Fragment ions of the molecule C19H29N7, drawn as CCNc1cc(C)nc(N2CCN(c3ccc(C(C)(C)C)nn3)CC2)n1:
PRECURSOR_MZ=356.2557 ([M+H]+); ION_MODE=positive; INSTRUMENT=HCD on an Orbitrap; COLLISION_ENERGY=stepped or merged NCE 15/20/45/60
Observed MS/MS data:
148.0866:33 151.0975:32 163.1101:166 178.1338:443 179.1290:370 204.1494:73 205.1447:112 356.2553:999
